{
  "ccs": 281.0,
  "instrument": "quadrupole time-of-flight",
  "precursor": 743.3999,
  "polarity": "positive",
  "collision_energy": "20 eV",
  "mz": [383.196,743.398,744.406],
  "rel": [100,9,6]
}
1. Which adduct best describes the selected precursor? [2M+Na]+
2. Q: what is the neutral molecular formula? C20H28N2O4
